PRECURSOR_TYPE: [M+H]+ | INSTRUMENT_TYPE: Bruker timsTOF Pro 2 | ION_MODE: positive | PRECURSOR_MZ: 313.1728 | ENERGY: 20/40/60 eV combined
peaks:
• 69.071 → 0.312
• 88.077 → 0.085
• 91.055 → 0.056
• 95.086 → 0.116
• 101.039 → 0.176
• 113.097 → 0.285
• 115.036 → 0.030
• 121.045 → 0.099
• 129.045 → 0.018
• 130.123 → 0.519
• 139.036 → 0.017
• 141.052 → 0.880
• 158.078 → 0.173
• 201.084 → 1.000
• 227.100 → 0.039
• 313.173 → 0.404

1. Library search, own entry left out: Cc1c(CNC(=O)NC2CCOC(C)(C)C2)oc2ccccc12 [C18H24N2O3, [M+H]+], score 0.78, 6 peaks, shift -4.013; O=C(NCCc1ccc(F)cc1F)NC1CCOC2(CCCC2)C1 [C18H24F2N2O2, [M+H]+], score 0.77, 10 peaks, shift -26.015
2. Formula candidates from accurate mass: C18H26ClFO (-0.3 ppm), C16H22F2N2O2 (+1.9 ppm), C19H21FN2O (+5.5 ppm), C11H25FN4O3S (+7.6 ppm), C14H21F5N2 (+9.7 ppm); 27 CHNOPSFCl formulas within 10 ppm
3. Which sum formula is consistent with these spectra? C16H22F2N2O2
4. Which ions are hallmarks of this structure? 91.055 = benzyl/tropylium
5. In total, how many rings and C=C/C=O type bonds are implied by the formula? 6
6. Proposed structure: c1cc(F)c(F)cc1CCNC(=O)NC1CC(C)OC(C)C1
